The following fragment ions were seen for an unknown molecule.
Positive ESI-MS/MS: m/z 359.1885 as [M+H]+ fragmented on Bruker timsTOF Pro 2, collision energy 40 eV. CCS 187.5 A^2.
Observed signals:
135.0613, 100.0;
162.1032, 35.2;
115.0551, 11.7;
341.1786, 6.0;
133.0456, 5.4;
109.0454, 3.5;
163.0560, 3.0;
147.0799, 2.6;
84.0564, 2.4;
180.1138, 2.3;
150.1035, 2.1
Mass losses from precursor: H2O (water) to 341.1786. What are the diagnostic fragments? 109.0454 = fluorobenzyl. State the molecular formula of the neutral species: C19H23FN4O2. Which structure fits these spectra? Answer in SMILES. Cn1cnnc1C1CC(O)C(CNC(=O)C2(c3cccc(F)c3)CC2)C1.
